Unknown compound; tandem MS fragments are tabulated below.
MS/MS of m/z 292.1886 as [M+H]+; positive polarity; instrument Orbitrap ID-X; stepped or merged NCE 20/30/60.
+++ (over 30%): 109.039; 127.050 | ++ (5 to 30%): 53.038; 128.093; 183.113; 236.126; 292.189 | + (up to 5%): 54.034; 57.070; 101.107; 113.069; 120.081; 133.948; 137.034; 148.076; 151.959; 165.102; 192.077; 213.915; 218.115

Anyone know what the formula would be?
C13H21N7O
Structure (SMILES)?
Cc1cc(C(=O)Nc2nc(N(C)C)n[nH]2)nn1C(C)(C)C
